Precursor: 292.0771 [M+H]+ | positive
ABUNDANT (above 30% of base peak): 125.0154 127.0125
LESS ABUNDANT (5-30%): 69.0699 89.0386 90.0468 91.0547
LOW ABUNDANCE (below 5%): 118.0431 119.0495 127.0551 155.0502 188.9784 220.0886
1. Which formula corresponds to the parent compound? C12H18ClNO3S
2. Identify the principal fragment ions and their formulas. 125.0154 C7H6Cl+, 91.0547 C7H7+, 90.0468 C7H6+, 89.0386 C7H5+, 69.0699 C5H9+
3. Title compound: 3-chloro-N-(1-hydroxypentan-3-yl)-2-methylbenzene-1-sulfonamide
4. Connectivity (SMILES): CCC(CCO)NS(=O)(=O)c1cccc(Cl)c1C
5. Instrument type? Bruker timsTOF Pro 2
6. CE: 40 eV
7. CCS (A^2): 159.0
